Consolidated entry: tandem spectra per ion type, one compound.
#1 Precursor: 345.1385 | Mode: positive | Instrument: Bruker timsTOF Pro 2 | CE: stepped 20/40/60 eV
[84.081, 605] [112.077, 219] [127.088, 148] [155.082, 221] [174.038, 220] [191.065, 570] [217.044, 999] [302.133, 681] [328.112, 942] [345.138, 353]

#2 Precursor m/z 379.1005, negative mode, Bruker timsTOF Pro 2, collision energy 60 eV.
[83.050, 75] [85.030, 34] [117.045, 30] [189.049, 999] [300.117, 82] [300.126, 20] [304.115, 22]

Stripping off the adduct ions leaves 344.1312 from 345.1385 as [M+H]+; 344.1311 from 379.1005 as [M+Cl]-.
Formula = C17H20N4O2S
Fragments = from the [M+Cl]- precursor, 300.117 C16H18N3OS-; 189.049 C10H9N2S-; 83.050 C5H7O-
Name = N3-[3-(4-methyl-1,3-thiazol-2-yl)phenyl]piperidine-1,3-dicarboxamide
Smiles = Cc1csc(-c2cccc(NC(=O)C3CCCN(C(N)=O)C3)c2)n1
